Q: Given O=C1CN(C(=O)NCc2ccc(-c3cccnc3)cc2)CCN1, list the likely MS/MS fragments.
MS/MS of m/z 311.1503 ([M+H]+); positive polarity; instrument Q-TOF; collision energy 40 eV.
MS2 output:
123.0916 (2), 135.0914 (15), 156.0805 (2), 167.0731 (7), 168.0811 (65), 211.0871 (100)
Collision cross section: 177.2
